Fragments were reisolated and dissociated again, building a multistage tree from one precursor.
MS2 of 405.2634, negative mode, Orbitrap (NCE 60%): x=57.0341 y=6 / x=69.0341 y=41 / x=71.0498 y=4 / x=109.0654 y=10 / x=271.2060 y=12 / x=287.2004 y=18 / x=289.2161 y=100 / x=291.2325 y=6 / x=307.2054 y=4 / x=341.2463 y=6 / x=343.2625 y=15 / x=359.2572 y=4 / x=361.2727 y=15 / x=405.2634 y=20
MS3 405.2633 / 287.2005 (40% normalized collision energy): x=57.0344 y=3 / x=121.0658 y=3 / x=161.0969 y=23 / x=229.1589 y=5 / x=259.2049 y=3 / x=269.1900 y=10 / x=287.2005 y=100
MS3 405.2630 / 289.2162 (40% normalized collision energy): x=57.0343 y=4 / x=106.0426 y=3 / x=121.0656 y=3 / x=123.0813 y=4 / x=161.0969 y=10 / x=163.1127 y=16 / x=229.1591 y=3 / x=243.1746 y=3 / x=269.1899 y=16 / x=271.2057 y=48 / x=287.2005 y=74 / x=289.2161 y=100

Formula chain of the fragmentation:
C24H37O5-, minus C5H10O3 gives C19H27O2-
C24H37O5-, minus C5H8O3 gives C19H29O2-
{"adduct": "[M-H]-", "formula": "C24H38O5", "np_class": "Terpenoids > Steroids > Cholane steroids", "smiles": "C12(C)C(O)CC3C(C(O)CC4CC(=O)CCC43C)C1CCC2C(C)CCC(=O)O", "name": "7 alpha,12alpha-Dihydroxy-3-ketocholanic acid"}
